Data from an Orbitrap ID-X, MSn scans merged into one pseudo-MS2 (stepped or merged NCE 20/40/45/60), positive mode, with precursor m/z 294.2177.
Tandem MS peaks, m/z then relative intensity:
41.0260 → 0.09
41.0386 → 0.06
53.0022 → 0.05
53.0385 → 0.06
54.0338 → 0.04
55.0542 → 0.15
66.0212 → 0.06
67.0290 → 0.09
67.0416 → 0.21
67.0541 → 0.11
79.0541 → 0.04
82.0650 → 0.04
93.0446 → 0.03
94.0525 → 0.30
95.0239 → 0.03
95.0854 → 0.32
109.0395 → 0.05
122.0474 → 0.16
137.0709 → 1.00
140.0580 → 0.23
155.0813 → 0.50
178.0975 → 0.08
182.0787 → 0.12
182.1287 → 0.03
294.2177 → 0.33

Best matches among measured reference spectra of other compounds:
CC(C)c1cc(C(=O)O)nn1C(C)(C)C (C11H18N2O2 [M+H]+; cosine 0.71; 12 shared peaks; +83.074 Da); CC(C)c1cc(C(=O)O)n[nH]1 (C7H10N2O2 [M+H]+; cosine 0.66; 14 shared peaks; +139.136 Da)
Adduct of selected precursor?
[M+H]+
Calculate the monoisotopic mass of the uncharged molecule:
293.2103
Formulas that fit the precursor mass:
C16H27N3O2 (+0.3 ppm), C9H27N9S (-2.0 ppm), C11H28ClN7 (+3.2 ppm), C13H28FN3O3 (-3.6 ppm)
Proposed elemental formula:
C16H27N3O2
Please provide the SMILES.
CCn1nc(C(C)C)cc1C(=O)NC1CCOC(C)(C)C1
